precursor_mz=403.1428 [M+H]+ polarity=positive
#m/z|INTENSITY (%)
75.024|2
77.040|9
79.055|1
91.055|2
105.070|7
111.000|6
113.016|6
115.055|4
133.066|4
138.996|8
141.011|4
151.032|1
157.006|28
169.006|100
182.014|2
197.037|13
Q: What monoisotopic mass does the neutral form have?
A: 402.1346
Q: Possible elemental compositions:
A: C21H23ClN2O4 (+2.2 ppm), C11H22Cl2F2N10 (-4.7 ppm), C21H24Cl2N4 (-5.7 ppm), C12H16F2N10O4 (+7.8 ppm); 160 CHNOPSFCl formulas within 10 ppm
Q: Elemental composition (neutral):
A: C21H23ClN2O4
Q: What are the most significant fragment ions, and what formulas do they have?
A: 197.037 C10H10ClO2+; 169.006 C8H6ClO2+; 157.006 C7H6ClO2+
Q: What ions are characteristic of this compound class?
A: 77.040 = phenyl
Q: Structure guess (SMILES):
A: CN(C)C(=O)C1CN(Cc2cc(Cl)c3c(c2)OCCCO3)c2ccccc2O1
Q: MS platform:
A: Bruker timsTOF Pro 2
Q: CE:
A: 60 eV
Q: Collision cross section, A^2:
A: 195.0
